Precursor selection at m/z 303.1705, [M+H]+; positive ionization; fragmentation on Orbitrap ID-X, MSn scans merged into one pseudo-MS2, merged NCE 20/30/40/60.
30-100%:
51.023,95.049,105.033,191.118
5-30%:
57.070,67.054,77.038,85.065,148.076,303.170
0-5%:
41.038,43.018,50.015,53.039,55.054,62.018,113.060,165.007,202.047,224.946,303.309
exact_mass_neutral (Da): 302.1630
Formula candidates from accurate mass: C17H22N2O3 (+0.6 ppm), C12H25F3N2OS (-2.5 ppm), C12H23ClN6O (+3.4 ppm), C12H22F4N2O2 (+4.9 ppm); 13 CHNOPSFCl formulas within 5 ppm
Formula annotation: C17H22N2O3
Formula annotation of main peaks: 191.118 C11H15N2O+, 105.033 C7H5O+, 95.049 C6H7O+, 77.038 C6H5+, 51.023 C4H3+
Anyone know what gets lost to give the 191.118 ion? C6H8O2
Peaks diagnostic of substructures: 105.033 = benzoyl; 77.038 = phenyl; 57.070 = butyl cation
Groups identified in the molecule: amide; benzene ring; piperazine
Give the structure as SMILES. O=C(c1ccccc1)N1CCN(C(=O)C2CCOCC2)CC1
